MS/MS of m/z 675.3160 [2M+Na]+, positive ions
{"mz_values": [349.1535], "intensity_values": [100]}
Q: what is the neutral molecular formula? C19H22N2O3. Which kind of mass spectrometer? Bruker timsTOF Pro 2. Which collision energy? 20 eV. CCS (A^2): 245.8.
